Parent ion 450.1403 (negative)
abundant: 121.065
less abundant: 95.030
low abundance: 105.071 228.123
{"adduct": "[M+HCOO]-", "neutral_mass": "405.1410", "formula": "C21H24FNO4S", "fragments": "121.065 C8H9O-, 95.030 C6H4F-", "smiles": "O=C(COc1cccc(C)c1C)N(Cc1ccc(F)cc1)C1CCS(=O)(=O)C1", "instrument": "Bruker timsTOF Pro 2", "collision_energy": "60 eV", "ccs": "205.3"}
